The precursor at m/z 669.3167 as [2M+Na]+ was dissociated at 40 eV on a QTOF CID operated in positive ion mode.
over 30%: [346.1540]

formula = C19H21N3O2
rdbe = 11
